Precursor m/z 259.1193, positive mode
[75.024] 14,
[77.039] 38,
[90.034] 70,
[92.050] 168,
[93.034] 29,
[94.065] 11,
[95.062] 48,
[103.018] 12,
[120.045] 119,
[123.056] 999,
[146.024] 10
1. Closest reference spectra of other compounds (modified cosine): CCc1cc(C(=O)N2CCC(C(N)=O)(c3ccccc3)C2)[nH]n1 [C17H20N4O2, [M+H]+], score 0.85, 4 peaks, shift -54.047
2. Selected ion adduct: [M+H]+
3. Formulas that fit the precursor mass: C13H14N4O2 (+1.3 ppm), C13H22OS2 (+3.2 ppm), C10H18ClF3N2 (+3.7 ppm), C12H18O6 (+6.5 ppm); 17 CHNOPSFCl formulas within 10 ppm
4. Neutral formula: C13H14N4O2
5. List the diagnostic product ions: 77.039 = phenyl
6. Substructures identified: amide, benzene ring, pyrazole
7. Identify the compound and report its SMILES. Cc1[nH]nc(C(=O)Nc2ccc(C(N)=O)cc2)c1C
8. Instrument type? Bruker timsTOF Pro 2
9. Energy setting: 60 eV
10. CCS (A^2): 164.5
